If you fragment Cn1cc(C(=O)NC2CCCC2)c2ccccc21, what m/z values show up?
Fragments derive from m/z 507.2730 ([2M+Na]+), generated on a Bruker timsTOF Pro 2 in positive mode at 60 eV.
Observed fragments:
71.0861 3
130.0755 11
132.0815 9
167.0846 11
173.0364 2
265.1318 100
Ion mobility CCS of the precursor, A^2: 234.1
